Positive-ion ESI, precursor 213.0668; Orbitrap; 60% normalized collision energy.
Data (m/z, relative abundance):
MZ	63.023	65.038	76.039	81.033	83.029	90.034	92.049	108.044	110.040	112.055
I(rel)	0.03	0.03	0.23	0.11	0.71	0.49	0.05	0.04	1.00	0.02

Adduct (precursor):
[M+H]+
State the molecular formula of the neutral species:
C9H9FN2O3
Annotated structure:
O=C(O)CNC(=O)Nc1ccccc1F
